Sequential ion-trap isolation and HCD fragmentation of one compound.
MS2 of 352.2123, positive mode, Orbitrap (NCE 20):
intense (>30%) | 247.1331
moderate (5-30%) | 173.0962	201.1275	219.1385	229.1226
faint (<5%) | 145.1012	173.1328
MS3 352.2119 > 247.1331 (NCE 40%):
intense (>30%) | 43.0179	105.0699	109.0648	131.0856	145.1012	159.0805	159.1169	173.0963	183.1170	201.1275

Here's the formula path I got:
C19H30NO5+ -(C4H11NO2)-> C15H19O3+
Ion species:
[M+NH4]+
So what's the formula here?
C19H26O5
Natural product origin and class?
Terpenoids; Sesquiterpenoids
Output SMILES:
CC(C)C(=O)OC1C2C(CC(C)C3C=CC(=O)C31C)OC(=O)C2C
What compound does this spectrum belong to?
Arnicolide C
